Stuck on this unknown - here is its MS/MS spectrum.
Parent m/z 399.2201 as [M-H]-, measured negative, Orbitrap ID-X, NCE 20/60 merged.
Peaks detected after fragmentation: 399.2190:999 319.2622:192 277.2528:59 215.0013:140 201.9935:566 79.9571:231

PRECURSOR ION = C21H35O5S-
FRAGMENTS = 319.2622 C21H35O2-, 277.2528 C19H33O-, 215.0013 C8H7O5S-, 201.9935 C7H6O5S-, 79.9571 O3S-
NEUTRAL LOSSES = O3S (sulfur trioxide) to 319.2622
FORMULA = C21H36O5S
GROUPS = phenol; sulfate ester; benzene ring; long alkyl chain
SMILES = CC(C)CCCCCCCCCCCCc1cc(O)cc(OS(=O)(=O)O)c1
NAME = Panosialin wA
